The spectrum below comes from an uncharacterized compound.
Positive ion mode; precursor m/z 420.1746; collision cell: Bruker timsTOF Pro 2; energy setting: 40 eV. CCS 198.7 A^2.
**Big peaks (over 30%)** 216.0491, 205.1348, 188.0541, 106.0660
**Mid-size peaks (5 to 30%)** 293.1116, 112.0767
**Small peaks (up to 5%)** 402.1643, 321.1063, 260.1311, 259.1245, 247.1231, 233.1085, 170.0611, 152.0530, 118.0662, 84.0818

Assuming [M+H]+, what neutral mass results? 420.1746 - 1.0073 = 419.1673 Da.
143 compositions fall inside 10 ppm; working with C24H25N3O2S (+1.4 ppm; RDBE 14).
Consistent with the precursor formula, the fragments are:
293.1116 C18H17N2S+, loss of C6H9NO2
216.0491 C12H10NOS+, loss of C12H16N2O
205.1348 C12H17N2O+, loss of C12H9NOS
188.0541 C11H10NS+, loss of C13H16N2O2
106.0660 C7H8N+, loss of C17H18N2O2S
Matched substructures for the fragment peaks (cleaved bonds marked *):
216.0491 *C(=O)Cc1csc(-c2cccc(C)c2)n1
205.1348 *Nc1cccc(CN2CCCCC2=O)c1
188.0541 *Cc1csc(-c2cccc(C)c2)n1
106.0660 *Cc1cccc(N*)c1
Verdict: Cc1cccc(-c2nc(CC(=O)Nc3cccc(CN4CCCCC4=O)c3)cs2)c1 (formula C24H25N3O2S).
